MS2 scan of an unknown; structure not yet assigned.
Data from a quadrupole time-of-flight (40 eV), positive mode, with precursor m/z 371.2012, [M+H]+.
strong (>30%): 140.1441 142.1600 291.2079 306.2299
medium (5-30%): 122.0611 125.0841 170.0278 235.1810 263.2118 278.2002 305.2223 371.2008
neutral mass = 370.1926
precursor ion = C18H31N2O4S+
fragments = 306.2299 C18H30N2O2+, 305.2223 C18H29N2O2+, 291.2079 C17H27N2O2+, 263.2118 C16H27N2O+, 142.1600 C9H20N+, 140.1441 C9H18N+, 125.0841 C7H11NO+, 122.0611 C7H8NO+
formula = C18H30N2O4S
smiles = O=S1(=O)CCC(C(=O)N2CC(C)(C)CC(C)(C)C2)C12CN(C(C)=O)C2
name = 2-acetyl-8-(3,3,5,5-tetramethylpiperidine-1-carbonyl)-5lambda6-thia-2-azaspiro[3.4]octane-5,5-dione
